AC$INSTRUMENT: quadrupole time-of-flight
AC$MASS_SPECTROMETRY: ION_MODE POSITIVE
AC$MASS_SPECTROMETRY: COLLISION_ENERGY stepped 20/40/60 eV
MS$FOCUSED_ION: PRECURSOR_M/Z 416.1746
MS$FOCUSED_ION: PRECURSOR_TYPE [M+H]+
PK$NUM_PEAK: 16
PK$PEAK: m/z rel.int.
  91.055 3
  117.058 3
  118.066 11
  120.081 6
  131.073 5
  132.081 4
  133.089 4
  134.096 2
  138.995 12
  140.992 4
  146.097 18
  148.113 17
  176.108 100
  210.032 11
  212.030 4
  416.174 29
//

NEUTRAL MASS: 415.1663
PRECURSOR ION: C22H27ClN3O3+
FRAGMENTS: 176.108 C11H14NO+; 148.113 C10H14N+; 146.097 C10H12N+
DIAGNOSTIC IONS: 91.055 = benzyl/tropylium
FORMULA: C22H26ClN3O3
RDBE: 11
GROUPS: amide, aniline nitrogen, benzene ring, morpholine, aryl chloride
SMILES: CN(Cc1ccccc1N1CCOCC1)C(=O)CCNC(=O)c1ccc(Cl)cc1
